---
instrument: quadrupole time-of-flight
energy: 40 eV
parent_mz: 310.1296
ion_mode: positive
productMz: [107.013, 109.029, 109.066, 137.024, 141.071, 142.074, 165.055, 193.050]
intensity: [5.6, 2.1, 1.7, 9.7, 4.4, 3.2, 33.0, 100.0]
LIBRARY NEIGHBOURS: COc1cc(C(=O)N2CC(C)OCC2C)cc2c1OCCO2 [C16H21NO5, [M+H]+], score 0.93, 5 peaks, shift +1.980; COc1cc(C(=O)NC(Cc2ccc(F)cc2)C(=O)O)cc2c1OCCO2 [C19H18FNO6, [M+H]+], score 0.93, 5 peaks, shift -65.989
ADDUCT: [M+H]+
FORMULA: C15H19NO6
FRAGMENTS: 193.050 C10H9O4+, 165.055 C9H9O3+, 137.024 C7H5O3+
SMILES: COc1cc(C(=O)NCC(C)(C)C(=O)O)cc2c1OCCO2
